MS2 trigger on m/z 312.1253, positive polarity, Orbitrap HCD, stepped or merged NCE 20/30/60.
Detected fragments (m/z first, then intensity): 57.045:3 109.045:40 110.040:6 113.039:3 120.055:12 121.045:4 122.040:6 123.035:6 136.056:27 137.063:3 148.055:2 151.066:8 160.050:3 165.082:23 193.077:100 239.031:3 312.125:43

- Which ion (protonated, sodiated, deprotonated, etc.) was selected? [M+H]+
- Assigned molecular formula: C16H14FN5O
- Identify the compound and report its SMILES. CC(=NNC(=O)Cn1nc2ccccc2n1)c1ccc(F)cc1
